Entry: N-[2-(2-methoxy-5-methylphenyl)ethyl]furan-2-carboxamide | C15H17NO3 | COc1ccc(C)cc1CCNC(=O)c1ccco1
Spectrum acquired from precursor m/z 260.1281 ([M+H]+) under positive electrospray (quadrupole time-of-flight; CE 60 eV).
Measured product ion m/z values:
65.0386 5
77.0387 27 C6H5+
79.0537 4 C6H7+
91.0543 100 C7H7+
93.0697 5 C7H9+
95.0130 16 C5H3O2+
102.0461 2 C8H6+
103.0546 15 C8H7+
104.0621 15 C8H8+
105.0696 9 C8H9+
115.0548 28 C9H7+
117.0701 17 C9H9+
119.0495 7 C8H7O+
119.0858 4 C9H11+
133.0655 11 C9H9O+
134.0731 9 C9H10O+
Collision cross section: 156.6
